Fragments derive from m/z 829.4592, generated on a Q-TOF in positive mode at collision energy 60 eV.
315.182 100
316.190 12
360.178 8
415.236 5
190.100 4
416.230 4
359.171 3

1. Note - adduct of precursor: [2M+H]+
2. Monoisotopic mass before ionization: 414.2267
3. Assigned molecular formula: C22H30N4O4
4. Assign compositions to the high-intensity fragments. 315.182 C17H23N4O2+
5. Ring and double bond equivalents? 10
6. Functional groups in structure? carbamate; pyridine; piperidine
7. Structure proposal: Cc1cc(=O)c(-c2noc(C3CCN(C(=O)OC(C)(C)C)C(C)C3)n2)c2n1CCC2
